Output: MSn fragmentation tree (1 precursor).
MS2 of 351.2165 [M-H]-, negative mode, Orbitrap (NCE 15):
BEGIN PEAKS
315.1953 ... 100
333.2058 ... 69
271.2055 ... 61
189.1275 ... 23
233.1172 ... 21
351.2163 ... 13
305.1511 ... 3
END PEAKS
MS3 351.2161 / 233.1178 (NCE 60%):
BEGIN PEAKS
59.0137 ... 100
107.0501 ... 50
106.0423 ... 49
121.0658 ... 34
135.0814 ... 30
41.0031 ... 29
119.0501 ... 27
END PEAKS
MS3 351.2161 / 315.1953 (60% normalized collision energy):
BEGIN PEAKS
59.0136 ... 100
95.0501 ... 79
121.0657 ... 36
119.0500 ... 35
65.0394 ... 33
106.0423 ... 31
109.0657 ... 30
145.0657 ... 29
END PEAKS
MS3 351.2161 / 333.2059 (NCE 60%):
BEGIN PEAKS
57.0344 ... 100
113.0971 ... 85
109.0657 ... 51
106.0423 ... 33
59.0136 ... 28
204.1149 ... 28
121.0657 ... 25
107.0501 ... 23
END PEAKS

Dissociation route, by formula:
C20H31O5-, minus C6H14O2 gives C14H17O3-
C20H31O5-, minus H4O2 gives C20H27O3-
C20H31O5-, minus H2O gives C20H29O4-
FORMULA	C20H32O5
CLASS	Lipids and lipid-like molecules > Fatty Acyls > Eicosanoids
NAME	Prostaglandin E2
SMILES	C(CCC=CCC1C(=O)CC(O)C1C=CC(O)CCCCC)C(=O)O
REPORTED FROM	Larix sibirica, Populus candicans, Populus balsamifera, Populus alba and others
